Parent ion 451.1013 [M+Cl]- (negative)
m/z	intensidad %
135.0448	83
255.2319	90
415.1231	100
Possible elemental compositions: C18H24O11 (+0.1 ppm), C11H25Cl2F3N6O3 (+0.4 ppm), C12H22F6N4O3S (+0.5 ppm), C17H25ClF4N2OS (+1.6 ppm), C20H19ClF2N6 (-2.1 ppm); 98 CHNOPSFCl formulas within 5 ppm
Neutral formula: C18H24O11
Annotate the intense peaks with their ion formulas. 415.1231 C18H23O11-; 135.0448 C8H7O2-
Losses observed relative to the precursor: ClH (hydrogen chloride) to 415.1231
Chemical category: Lipids and lipid-like molecules > Glycerolipids
Compound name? Regaloside C
Propose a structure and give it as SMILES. O=C(C=Cc1ccc(O)c(O)c1)OCC(O)COC1OC(CO)C(O)C(O)C1O
Instrument: Orbitrap ID-X
Collision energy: NCE 20/30/60 merged
